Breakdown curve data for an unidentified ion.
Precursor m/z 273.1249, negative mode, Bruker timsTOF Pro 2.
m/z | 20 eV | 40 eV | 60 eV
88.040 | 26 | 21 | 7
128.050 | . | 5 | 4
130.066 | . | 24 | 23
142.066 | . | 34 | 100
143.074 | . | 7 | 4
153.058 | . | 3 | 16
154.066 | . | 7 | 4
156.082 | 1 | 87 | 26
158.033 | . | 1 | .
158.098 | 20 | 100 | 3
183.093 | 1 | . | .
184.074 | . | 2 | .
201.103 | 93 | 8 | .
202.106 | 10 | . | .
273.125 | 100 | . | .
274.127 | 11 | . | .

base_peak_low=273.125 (C15H17N2O3-); base_peak_high=142.066 (C10H8N-)
{"adduct": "[M-H]-", "fragments": "201.103 C12H13N2O-; 158.098 C11H12N-; 156.082 C11H10N-; 142.066 C10H8N-; 130.066 C9H8N-; 88.040 C3H6NO2-", "formula": "C15H18N2O3", "smiles": "Cn1cc(CCC(=O)NCCC(=O)O)c2ccccc21"}
